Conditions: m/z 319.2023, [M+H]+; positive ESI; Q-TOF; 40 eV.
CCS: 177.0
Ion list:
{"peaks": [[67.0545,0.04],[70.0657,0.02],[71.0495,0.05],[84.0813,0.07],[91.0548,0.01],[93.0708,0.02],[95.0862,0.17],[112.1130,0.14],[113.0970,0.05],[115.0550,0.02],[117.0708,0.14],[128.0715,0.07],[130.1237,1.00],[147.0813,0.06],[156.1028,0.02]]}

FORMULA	C18H26N2O3
SMILES	C1OCCc2c(CNC(=O)N3CCCCC3CCO)cccc21
